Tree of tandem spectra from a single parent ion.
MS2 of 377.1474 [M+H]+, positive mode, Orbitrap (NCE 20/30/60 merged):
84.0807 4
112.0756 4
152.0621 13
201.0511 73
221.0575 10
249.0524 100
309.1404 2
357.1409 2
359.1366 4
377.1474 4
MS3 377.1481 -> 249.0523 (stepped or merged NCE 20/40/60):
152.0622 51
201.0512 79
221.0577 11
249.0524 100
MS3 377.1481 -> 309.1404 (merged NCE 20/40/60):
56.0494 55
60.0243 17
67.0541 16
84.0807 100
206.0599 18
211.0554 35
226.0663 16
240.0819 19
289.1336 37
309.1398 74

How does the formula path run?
C20H20F3N2O2+ -(C6H12N2O)-> C14H8F3O+
FORMULA: C20H19F3N2O2
SMILES: O=C(NC1CCCCNC1=O)c1ccccc1-c1ccc(C(F)(F)F)cc1
